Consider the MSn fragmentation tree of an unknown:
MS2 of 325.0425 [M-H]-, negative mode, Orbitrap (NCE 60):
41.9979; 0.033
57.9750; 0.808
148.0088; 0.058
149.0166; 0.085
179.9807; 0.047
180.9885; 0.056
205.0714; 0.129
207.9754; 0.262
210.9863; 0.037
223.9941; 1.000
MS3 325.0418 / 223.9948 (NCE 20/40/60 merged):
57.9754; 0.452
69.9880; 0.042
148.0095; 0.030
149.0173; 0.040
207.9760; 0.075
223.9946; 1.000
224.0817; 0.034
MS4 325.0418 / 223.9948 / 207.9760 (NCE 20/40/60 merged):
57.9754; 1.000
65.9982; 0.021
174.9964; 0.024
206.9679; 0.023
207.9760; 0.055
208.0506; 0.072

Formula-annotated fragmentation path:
C12H13N4O3S2-, minus C4H7NO2 gives C8H6N3OS2-, minus H2N gives C8H4N2OS2-
Q: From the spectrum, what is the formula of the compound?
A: C12H14N4O3S2
Q: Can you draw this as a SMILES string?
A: CCOC(=O)N1CCc2c(sc3[nH]c(=S)n(N)c(=O)c23)C1
Q: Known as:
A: ethyl 3-amino-4-oxo-2-thioxo-1,3,4,5,6,8-hexahydropyrido[4',3':4,5]thieno[2,3-d]pyrimidine-7(2H)-carboxylate
